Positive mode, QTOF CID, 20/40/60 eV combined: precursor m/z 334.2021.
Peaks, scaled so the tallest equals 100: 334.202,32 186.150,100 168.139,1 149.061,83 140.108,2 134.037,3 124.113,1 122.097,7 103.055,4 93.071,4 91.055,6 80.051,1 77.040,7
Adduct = [M+H]+
Formula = C19H27NO4
Groups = amide, phenol, alcohol, benzene ring, piperidine
Smiles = CCOC1CC(O)C12CCN(C(=O)c1ccc(CC)cc1O)CC2
Name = 3-ethoxy-7-(4-ethyl-2-hydroxybenzoyl)-7-azaspiro[3.5]nonan-1-ol
